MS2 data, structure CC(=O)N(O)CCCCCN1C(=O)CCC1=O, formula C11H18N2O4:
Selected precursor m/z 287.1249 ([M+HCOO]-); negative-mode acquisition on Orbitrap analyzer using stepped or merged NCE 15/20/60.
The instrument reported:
44.998 100 CHO2-
59.013 3 C2H3O2-
98.024 4 C4H4NO2-
241.118 10 C11H17N2O4-
